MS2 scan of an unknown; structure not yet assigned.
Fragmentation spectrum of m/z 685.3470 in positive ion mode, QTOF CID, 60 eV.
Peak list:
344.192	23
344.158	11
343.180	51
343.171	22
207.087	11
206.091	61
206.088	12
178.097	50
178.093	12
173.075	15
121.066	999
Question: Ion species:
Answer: [2M+H]+
Question: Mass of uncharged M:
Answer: 342.1692
Question: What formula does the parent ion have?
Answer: C36H45N8O6+
Question: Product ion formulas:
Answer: 206.091 C10H12N3O2+; 178.097 C9H12N3O+; 121.066 C8H9O+
Question: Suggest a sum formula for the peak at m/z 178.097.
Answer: C9H12N3O+
Question: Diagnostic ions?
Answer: 121.066 = methoxybenzyl
Question: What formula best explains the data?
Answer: C18H22N4O3
Question: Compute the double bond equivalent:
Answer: 10
Question: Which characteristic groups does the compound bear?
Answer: amide; methoxy; benzene ring; piperidine; pyrimidine
Question: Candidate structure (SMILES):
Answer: COc1ccc(CNC(=O)C2CCN(c3cc(O)ncn3)CC2)cc1
Question: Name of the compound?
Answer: 1-(6-hydroxypyrimidin-4-yl)-N-[(4-methoxyphenyl)methyl]piperidine-4-carboxamide
